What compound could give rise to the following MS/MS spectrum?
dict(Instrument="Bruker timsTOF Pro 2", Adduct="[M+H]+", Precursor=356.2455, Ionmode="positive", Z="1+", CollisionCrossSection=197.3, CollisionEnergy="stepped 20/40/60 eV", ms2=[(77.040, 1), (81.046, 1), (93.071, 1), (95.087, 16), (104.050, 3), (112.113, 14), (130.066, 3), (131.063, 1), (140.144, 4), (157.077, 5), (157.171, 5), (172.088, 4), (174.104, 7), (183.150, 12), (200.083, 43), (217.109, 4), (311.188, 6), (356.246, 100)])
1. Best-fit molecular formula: C20H29N5O
2. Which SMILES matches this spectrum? Cc1nn(-c2ccccc2)cc1NC(=O)NC1CCC(CN(C)C)CC1
3. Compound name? 1-{4-[(dimethylamino)methyl]cyclohexyl}-3-(3-methyl-1-phenyl-1H-pyrazol-4-yl)urea
